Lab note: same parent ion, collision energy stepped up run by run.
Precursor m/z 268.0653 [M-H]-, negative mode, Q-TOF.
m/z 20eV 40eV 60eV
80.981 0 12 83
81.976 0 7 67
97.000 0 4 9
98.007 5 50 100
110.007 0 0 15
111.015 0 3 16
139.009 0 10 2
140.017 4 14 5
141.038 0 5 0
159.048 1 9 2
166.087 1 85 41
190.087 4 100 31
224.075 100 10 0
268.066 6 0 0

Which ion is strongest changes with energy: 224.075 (C11H14NO2S-) at the low end, 98.007 (C4H4NS-) at the high end.
{"fragments": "224.075 C11H14NO2S-; 140.017 C6H6NOS-; 111.015 C5H5NS-; 110.007 C5H4NS-; 98.007 C4H4NS-; 80.981 C4HS-", "formula": "C12H15NO4S", "smiles": "O=C(CC1CCOCC1)Nc1cc(C(=O)O)cs1"}
